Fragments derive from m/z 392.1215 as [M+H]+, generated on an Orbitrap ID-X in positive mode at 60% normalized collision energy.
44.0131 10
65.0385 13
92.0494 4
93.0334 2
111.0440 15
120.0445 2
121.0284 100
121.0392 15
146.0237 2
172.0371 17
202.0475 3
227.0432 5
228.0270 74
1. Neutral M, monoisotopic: 391.1144
2. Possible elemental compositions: C19H16F3N3O3 (-0.4 ppm), C16H20ClF6NO (+1.2 ppm), C16H23ClFN3O3S (+2.4 ppm), C17H16ClF2N7 (+4.7 ppm); 71 CHNOPSFCl formulas within 5 ppm
3. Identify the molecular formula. C19H16F3N3O3
4. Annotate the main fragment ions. 228.0270 C10H5F3NO2+, 172.0371 C8H5F3N+, 44.0131 CH2NO+
5. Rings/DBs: 12
6. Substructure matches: amide; benzene ring; pyridine; furan; trifluoromethyl
7. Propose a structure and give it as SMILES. CCNC(=O)c1ccc(NC(=O)c2cc3c(C(F)(F)F)cc(C)nc3o2)cc1
